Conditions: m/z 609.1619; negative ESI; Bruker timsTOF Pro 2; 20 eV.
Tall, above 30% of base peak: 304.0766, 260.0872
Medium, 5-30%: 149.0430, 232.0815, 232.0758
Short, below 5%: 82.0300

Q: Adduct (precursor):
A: [2M-H]-
Q: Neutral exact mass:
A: 305.0834
Q: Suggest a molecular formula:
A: C14H15N3O3S
Q: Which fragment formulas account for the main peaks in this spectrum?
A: 260.0872 C13H14N3OS-; 82.0300 C4H4NO-
Q: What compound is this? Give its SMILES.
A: CCC(NC(=O)c1snnc1C)(C(=O)O)c1ccccc1
